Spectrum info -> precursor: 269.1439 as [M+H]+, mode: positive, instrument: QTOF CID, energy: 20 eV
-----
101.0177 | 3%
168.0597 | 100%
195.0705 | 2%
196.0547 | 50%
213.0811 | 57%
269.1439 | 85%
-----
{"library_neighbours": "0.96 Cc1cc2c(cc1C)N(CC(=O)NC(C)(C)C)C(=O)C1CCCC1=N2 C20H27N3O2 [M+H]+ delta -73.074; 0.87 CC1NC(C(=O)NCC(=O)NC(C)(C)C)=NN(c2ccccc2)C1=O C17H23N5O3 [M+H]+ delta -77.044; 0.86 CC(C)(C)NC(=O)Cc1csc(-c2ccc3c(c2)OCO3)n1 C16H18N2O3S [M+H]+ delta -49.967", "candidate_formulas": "C9H21FN4O2S (-1.1 ppm), C12H20N4OS (+3.1 ppm), C17H17FN2 (-3.6 ppm), C14H21ClN2O (+8.9 ppm), C9H24N4OS2 (-9.4 ppm); 17 CHNOPSFCl formulas within 10 ppm", "formula": "C12H20N4OS", "smiles": "CC(Nc1nc(C2CC2)ns1)C(=O)NC(C)(C)C"}
